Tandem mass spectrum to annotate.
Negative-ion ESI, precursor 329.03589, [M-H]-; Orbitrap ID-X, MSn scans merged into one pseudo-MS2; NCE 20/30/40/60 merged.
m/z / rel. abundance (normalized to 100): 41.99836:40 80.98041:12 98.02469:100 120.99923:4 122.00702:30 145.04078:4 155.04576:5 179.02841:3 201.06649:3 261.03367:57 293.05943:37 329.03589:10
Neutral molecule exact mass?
330.0441
Precursor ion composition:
C13H14ClN2O4S-
What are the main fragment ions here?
293.05943 C13H13N2O4S-; 261.03367 C12H9N2O3S-; 155.04576 C6H7N2O3-; 122.00702 C6H4NS-; 120.99923 C6H3NS-; 98.02469 C4H4NO2-; 80.98041 C4HS-; 41.99836 CNO-
m/z 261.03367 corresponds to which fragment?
C12H9N2O3S-
Characteristic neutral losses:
ClH (hydrogen chloride) to 293.05943
Hallmark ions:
41.99836 = cyanate
Suggest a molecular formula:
C13H15ClN2O4S
Determine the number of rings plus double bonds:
7
Which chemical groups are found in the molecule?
amide, imide, methoxy, thiophene, aryl chloride
Structural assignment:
COC(CNC(=O)CN1C(=O)CCC1=O)c1ccc(Cl)s1
